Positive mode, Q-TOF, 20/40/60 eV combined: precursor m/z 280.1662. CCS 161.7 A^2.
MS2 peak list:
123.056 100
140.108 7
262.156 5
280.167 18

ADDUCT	[M+H]+
FORMULA	C14H21N3O3
PRECURSOR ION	C14H22N3O3+
FRAGMENTS	262.156 C14H20N3O2+, 140.108 C8H14NO+, 123.056 C6H7N2O+
NEUTRAL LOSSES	H2O (water) to 262.156
RDBE	6
SMILES	Cc1cc(C(=O)N2CCCCC2CCC(=O)O)nn1C
